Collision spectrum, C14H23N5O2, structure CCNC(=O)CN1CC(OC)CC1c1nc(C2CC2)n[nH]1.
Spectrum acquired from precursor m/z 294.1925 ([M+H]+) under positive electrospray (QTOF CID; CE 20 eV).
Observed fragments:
* 153.103 -> 0.06 <C8H13N2O+>
* 185.129 -> 0.35 <C9H17N2O2+>
* 189.114 -> 0.04 <C10H13N4+>
* 221.140 -> 1.00 <C11H17N4O+>
* 262.167 -> 0.04 <C13H20N5O+>
* 294.193 -> 0.75 <C14H24N5O2+>
CCS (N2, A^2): 173.0
